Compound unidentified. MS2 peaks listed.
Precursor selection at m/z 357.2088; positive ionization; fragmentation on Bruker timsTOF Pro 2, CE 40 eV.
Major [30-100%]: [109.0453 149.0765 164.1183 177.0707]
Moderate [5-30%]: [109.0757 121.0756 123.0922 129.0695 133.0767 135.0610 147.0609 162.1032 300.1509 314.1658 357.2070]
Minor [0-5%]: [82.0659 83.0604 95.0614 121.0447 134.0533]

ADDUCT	[M+H]+
FORMULA	C20H25FN4O
RDBE	10
SMILES	CN1CC(NC(=O)C2(Cc3ccccc3F)CC2)C(c2cncn2C)C1
